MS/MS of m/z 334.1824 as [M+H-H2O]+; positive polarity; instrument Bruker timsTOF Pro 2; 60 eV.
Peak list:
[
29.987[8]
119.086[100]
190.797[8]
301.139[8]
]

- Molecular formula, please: C19H29NO3S
- Assign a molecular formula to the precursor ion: C19H28NO2S+
- Count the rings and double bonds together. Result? 6
- What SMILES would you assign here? CC(C)CS(=O)(=O)CCC(=O)N1CCCC(c2ccccc2)CC1
- Identify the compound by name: 3-(2-methylpropanesulfonyl)-1-(4-phenylazepan-1-yl)propan-1-one
